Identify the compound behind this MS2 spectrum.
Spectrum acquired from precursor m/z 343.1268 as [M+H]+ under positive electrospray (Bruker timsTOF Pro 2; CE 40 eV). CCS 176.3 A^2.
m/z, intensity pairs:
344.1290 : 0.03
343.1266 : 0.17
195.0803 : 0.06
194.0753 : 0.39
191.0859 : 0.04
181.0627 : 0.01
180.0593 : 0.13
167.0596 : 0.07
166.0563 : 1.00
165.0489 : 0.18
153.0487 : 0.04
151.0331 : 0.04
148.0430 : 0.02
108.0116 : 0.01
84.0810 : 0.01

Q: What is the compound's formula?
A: C14H22N4O2S2
Q: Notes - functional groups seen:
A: sulfonamide, piperidine, imidazole, thiazole
Q: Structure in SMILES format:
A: Cc1cn2c(CN(C)S(=O)(=O)N3CCCCC3)c(C)nc2s1
Q: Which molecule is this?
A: N-({2,6-dimethylimidazo[2,1-b][1,3]thiazol-5-yl}methyl)-N-methylpiperidine-1-sulfonamide
